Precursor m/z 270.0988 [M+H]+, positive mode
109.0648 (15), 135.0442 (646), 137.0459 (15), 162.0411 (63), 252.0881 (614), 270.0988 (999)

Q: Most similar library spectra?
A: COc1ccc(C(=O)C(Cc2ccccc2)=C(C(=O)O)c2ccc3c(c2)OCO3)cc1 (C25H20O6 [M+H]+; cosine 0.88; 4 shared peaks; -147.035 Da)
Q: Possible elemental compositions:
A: C13H11N5O2 (+0.9 ppm), C9H16FNO7 (+1.6 ppm), C13H19NOS2 (+2.7 ppm), C10H12FN5O3 (-3.3 ppm), C8H12ClN9 (+4.1 ppm); 9 CHNOPSFCl formulas within 5 ppm
Q: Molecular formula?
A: C13H11N5O2
Q: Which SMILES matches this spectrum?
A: COc1ccc(C(=O)Nc2nc3ncccn3n2)cc1
Q: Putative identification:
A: 4-methoxy-N-{[1,2,4]triazolo[1,5-a]pyrimidin-2-yl}benzamide
Q: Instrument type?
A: Orbitrap ID-X
Q: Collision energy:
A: 20% (normalized)
